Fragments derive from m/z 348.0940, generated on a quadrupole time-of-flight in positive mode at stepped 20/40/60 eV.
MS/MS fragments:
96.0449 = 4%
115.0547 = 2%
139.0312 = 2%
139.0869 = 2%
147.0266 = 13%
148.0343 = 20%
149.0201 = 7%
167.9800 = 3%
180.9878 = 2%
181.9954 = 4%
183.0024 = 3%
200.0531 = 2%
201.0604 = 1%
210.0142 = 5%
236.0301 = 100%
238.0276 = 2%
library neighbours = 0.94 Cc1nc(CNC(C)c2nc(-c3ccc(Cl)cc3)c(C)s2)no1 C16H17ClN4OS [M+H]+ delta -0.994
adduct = [M+H]+
candidate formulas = C11H17ClF3N3O4 (+2.2 ppm), C17H18ClN3OS (+2.3 ppm), C14H16ClF6N (-2.4 ppm), C10H21NO10S (-5.5 ppm), C18H19ClNO2P (+7.3 ppm); 85 CHNOPSFCl formulas within 10 ppm
formula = C17H18ClN3OS
fragments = 236.0301 C12H11ClNS+; 210.0142 C10H9ClNS+; 96.0449 C5H6NO+
smiles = Cc1cnc(CNC(C)c2nc(-c3ccc(Cl)cc3)c(C)s2)o1
